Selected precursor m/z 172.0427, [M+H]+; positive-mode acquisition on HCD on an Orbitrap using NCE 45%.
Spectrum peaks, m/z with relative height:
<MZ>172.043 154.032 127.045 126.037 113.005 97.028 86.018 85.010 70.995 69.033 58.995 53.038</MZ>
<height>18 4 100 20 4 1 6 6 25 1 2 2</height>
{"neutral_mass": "171.0354", "formula": "C7H9NO2S", "smiles": "Cc1nc(C)c(CC(=O)O)s1"}
